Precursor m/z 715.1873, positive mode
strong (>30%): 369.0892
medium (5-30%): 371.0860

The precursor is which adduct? [2M+Na]+. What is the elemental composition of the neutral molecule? C17H18N2O4S. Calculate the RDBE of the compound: 10. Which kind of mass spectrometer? Bruker timsTOF Pro 2. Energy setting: 20 eV. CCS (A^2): 252.8.
